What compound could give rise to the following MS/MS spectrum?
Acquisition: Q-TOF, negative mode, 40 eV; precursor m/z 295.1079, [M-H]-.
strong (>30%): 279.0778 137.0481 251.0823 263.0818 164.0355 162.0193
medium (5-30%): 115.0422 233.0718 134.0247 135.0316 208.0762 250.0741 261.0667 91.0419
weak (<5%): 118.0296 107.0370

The [M-H]- assignment implies a neutral mass of 295.1079 + 1.0073 = 296.1152 Da.
A 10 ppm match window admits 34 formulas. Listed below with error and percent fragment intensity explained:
C17H16N2O3 -3.1 ppm, 93%
C8H18FN6O3P -3.5 ppm, 81%
C9H18ClFN6O2 -4.1 ppm, 93%
C10H16N8OS -5.4 ppm, 91%
C10H22ClN4O2P -5.8 ppm, 85%
Fragment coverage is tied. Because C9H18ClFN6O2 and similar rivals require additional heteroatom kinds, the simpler C17H16N2O3 is chosen (-3.1 ppm; RDBE 11).
Fragment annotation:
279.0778 C16H11N2O3-, loss of CH4
263.0818 C16H11N2O2-, loss of methanol (CH4O)
251.0823 C15H11N2O2-, loss of C2H4O
164.0355 C8H6NO3-, loss of C9H9N
137.0481 C7H7NO2-, loss of C10H8NO
Likely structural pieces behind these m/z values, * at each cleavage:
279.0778 *Oc1ccc(NC(=O)c2cccc3cc[nH]c23)cc1CO
251.0823 *Oc1ccc(NC(=O)c2cccc3cc[nH]c23)cc1*
164.0355 *Oc1ccc(NC(*)=O)cc1CO
137.0481 *Nc1ccc(O*)c(CO)c1
Everything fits COc1ccc(NC(=O)c2cccc3cc[nH]c23)cc1CO, a C17H16N2O3 molecule.
